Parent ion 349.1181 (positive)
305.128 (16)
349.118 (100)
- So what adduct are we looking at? [M+H]+
- Determine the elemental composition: C20H16N2O4
- Which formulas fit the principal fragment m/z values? 305.128 C19H17N2O2+
- Any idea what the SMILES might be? c12ccccc1nc1c(c2)Cn2c-1cc1c(c2=O)COC(=O)C1(O)CC
- Common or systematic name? camptothecin
- Which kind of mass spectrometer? Orbitrap ID-X
- Energy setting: 20% (normalized)
